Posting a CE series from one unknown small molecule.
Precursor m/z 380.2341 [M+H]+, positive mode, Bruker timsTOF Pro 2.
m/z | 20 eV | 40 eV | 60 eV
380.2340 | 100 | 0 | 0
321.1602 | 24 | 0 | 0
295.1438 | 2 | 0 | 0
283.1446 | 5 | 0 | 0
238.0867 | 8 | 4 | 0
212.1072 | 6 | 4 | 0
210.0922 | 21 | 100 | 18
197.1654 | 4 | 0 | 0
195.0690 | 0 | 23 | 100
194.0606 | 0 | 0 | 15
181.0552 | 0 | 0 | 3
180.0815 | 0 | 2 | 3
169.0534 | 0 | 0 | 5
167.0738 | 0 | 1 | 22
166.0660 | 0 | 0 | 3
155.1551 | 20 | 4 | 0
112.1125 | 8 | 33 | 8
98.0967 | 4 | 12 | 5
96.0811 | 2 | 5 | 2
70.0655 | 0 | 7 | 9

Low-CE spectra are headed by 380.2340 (C23H30N3O2+); high-CE spectra are headed by 195.0690 (C13H9NO+).
What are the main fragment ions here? 321.1602 C20H21N2O2+, 210.0922 C14H12NO+, 195.0690 C13H9NO+, 194.0606 C13H8NO+, 167.0738 C12H9N+, 155.1551 C9H19N2+, 112.1125 C7H14N+, 98.0967 C6H12N+. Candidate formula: C23H29N3O2. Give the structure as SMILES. COc1ccc2ccccc2c1-c1cc(CN2CCC(NC(C)C)CC2)on1.
